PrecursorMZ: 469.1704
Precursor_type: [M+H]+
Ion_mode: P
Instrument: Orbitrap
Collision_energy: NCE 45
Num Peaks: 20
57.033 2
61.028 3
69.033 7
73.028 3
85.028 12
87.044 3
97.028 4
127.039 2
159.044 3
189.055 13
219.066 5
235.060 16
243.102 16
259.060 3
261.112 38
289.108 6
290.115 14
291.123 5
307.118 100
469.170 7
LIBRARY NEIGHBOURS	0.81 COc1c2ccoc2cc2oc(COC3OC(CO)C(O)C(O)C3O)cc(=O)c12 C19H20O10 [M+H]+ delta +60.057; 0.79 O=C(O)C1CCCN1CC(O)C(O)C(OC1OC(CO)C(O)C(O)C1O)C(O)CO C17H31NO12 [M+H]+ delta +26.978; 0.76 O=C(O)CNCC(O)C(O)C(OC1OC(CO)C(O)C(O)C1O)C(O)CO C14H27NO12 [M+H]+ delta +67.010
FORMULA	C22H28O11
FRAGMENTS	307.118 C16H19O6+; 290.115 C16H18O5+; 261.112 C15H17O4+; 243.102 C15H15O3+; 235.060 C12H11O5+
NP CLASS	Polyketides; Chromanes; Chromones
NAME	Prim-O-glucosylcimifugin
SMILES	C1(O)C(CO)OC(OCc2cc(=O)c3c(OC)c4c(cc3o2)OC(C(C)(C)O)C4)C(O)C1O
